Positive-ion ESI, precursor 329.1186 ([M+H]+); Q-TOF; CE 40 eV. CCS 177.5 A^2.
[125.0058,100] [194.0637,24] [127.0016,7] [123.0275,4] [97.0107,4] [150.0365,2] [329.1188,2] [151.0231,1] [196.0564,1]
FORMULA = C15H16N6OS
SMILES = Cc1ccsc1C(=O)N1CCN(c2cncc3ncnn23)CC1
